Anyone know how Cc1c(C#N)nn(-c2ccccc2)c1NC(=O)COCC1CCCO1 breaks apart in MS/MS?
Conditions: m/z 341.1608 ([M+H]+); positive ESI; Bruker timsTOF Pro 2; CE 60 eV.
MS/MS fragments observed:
67.0548 49 C5H7+
77.0389 94 C6H5+
85.0650 40 C5H9O+
104.0498 44
106.0653 85
130.0657 95
145.0769 100
146.0837 60
155.0607 42 C10H7N2+
157.0766 66 C10H9N2+
184.0879 51 C11H10N3+
199.1000 48 C11H11N4+
